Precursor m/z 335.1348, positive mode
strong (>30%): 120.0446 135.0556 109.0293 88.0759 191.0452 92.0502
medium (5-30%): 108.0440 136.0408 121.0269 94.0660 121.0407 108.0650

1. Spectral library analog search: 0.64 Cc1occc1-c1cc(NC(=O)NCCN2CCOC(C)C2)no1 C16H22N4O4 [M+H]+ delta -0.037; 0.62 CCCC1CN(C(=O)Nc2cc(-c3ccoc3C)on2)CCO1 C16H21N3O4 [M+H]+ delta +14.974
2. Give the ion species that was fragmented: [M+H]+
3. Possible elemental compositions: C15H18N4O5 (-0.6 ppm), C10H21F3N4O3S (-3.4 ppm), C15H21ClF2N2O2 (+4.7 ppm), C19H18N4S (+6.9 ppm), C11H14N10O3 (+7.4 ppm); 61 CHNOPSFCl formulas within 10 ppm
4. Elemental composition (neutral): C15H18N4O5
5. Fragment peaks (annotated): 191.0452 C9H7N2O3+; 135.0556 C7H7N2O+; 120.0446 C7H6NO+; 109.0293 C6H5O2+; 88.0759 C4H10NO+
6. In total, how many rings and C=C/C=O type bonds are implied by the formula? 9
7. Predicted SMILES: COCCN1CN(C(=O)Nc2cc(-c3ccoc3C)on2)CC1=O
8. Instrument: Bruker timsTOF Pro 2
9. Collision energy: 60 eV
10. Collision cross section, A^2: 184.8
